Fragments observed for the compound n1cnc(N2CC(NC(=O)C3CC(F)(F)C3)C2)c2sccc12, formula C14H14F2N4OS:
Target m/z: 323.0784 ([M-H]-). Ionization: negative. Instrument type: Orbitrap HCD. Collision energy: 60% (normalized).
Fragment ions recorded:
5 to 30%:
176.028; 149.017; 93.034; 92.050
over 30%:
150.012; 120.045; 94.029; 41.998
